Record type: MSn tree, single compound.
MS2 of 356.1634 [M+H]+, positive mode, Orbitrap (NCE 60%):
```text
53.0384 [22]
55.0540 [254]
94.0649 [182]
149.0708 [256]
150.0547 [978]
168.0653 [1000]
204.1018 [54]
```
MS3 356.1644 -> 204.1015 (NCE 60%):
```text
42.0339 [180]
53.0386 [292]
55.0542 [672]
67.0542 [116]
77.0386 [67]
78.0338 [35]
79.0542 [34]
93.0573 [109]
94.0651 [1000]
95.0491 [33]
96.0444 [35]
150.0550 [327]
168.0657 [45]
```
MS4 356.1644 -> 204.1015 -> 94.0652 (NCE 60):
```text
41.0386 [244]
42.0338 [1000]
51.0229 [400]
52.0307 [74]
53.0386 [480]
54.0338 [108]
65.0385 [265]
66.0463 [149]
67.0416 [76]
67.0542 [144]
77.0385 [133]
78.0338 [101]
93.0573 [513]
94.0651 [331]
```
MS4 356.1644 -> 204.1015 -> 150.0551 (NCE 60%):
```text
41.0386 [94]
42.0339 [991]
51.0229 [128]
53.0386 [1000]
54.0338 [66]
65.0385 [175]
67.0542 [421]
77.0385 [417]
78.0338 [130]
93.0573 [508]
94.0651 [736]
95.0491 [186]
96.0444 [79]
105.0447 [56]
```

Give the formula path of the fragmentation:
C16H26N3O4S+ -(C4H12N2O2S)-> C12H14NO2+ -(C6H6O2)-> C6H8N+
C16H26N3O4S+ -(C4H12N2O2S)-> C12H14NO2+ -(C4H6)-> C8H8NO2+
Top-ranked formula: C16H25N3O4S. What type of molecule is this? Organoheterocyclic compounds > Pyridines and derivatives > Pyridinecarboxylic acids and derivatives. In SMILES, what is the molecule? Cc1cc(C)n(CC2CC2)c(=O)c1C(=O)NCCS(=O)(=O)N(C)C.
